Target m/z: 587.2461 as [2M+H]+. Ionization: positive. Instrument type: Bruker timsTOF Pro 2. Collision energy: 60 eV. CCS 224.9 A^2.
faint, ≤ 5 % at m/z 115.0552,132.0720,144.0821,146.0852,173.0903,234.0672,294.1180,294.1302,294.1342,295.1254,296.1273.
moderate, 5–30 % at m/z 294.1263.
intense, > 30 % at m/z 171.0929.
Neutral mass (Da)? 293.1198. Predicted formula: C14H19N3O2S. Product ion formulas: 294.1263 C14H20N3O2S+; 171.0929 C11H11N2+. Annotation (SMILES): CCCS(=O)(=O)NC(C)c1cccc(-n2cccn2)c1.
